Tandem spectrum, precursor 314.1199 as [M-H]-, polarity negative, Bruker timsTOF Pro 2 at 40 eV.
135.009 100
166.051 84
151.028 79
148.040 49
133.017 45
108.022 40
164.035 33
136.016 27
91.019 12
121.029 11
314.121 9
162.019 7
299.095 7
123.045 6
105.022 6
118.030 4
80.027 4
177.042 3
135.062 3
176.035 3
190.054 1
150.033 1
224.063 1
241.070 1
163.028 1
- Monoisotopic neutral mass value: 315.1271
- Predicted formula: C18H18FNO3
- Write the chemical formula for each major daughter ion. 166.051 C8H8NO3-, 164.035 C8H6NO3-, 151.028 C7H5NO3-, 148.040 C8H6NO2-, 136.016 C7H4O3-, 135.009 C7H3O3-, 133.017 C7H3NO2-, 108.022 C6H4O2-
- Which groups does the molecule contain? amide; phenol; methoxy; benzene ring; pyrrolidine; aryl fluoride
- Connectivity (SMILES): c1(F)cccc(C2CCN(C(=O)c3ccc(OC)cc3O)C2)c1
